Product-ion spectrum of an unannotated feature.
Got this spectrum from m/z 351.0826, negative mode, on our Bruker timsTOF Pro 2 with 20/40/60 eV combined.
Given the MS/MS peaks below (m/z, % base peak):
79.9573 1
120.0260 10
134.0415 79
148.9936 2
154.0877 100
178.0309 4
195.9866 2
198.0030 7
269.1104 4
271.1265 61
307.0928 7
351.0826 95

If [M-H]- is correct, the neutral compound is 351.0826 + 1.0073 = 352.0899 Da.
Formula: C16H17FN2O4S, +1.6 ppm, RDBE 9 (one of 123 candidates at 10 ppm).
Fragment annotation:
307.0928 C15H16FN2O2S-, loss of carbon dioxide (CO2)
198.0030 C8H5FNO2S-, loss of C8H11NO2
154.0877 C8H12NO2-, loss of C8H4FNO2S
134.0415 C8H5FN-, loss of C8H11NO4S
120.0260 C7H3FN-, loss of C9H13NO4S
Formula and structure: C16H17FN2O4S; N#Cc1cc(F)ccc1CS(=O)(=O)N1CC2CCCC2C1C(=O)O
